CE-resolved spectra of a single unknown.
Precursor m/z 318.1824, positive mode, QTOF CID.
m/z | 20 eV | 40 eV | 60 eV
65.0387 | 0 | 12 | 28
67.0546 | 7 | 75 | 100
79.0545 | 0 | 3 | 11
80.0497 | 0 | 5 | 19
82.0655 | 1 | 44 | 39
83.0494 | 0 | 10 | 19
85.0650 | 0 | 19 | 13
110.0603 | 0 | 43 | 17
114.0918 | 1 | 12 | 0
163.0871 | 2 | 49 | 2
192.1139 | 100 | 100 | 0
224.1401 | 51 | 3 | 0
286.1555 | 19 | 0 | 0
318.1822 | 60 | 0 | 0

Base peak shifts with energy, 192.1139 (C10H14N3O+) first, then 67.0546 (C5H7+) at the top of the ramp.
Adduct: [M+H]+
Fragments: 286.1555 C16H20N3O2+; 224.1401 C11H18N3O2+; 192.1139 C10H14N3O+; 163.0871 C9H11N2O+; 114.0918 C6H12NO+; 110.0603 C6H8NO+; 85.0650 C5H9O+; 83.0494 C5H7O+
Formula: C17H23N3O3
Name: 1-(cyclopent-3-ene-1-carbonyl)-4-(3-cyclopropyl-1,2,4-oxadiazol-5-yl)-4-methoxypiperidine
Smiles: COC1(c2nc(C3CC3)no2)CCN(C(=O)C2CC=CC2)CC1
